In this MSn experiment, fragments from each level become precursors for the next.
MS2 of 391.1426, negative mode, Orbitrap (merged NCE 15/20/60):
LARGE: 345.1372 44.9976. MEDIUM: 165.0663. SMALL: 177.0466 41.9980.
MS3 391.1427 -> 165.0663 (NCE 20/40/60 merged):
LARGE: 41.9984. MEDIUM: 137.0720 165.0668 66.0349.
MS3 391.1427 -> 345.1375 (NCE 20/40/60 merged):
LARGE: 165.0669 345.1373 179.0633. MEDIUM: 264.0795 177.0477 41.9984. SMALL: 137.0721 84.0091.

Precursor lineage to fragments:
C20H24ClN2O4- -(C12H15ClO2)-> C8H9N2O2-
C20H24ClN2O4- -(CH2O2)-> C19H22ClN2O2-
Note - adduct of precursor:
[M+HCOO]-
Top-ranked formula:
C19H23ClN2O2
Connectivity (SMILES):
Cn1cccc1C(O)CNC(=O)C1(c2ccc(Cl)cc2)CCCC1
